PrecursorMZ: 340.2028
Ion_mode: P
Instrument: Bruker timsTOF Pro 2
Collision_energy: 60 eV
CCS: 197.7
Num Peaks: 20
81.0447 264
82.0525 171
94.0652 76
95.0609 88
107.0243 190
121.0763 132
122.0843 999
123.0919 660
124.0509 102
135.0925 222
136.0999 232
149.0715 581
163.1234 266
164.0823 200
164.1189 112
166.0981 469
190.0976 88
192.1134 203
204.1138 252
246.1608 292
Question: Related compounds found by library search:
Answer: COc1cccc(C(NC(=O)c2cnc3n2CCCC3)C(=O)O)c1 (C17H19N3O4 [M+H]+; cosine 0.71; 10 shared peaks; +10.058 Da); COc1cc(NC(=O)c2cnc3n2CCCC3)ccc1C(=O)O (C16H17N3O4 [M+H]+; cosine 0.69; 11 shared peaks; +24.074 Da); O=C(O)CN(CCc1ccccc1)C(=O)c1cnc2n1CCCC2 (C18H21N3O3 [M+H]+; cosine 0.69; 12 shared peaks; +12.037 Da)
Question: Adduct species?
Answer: [M+H]+
Question: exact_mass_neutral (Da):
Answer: 339.1947
Question: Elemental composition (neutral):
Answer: C20H25N3O2
Question: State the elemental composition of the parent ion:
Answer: C20H26N3O2+
Question: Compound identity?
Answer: N-[(1r,4r)-4-phenoxycyclohexyl]-5H,6H,7H,8H-imidazo[1,2-a]pyridine-3-carboxamide
Question: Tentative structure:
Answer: O=C(NC1CCC(Oc2ccccc2)CC1)c1cnc2n1CCCC2
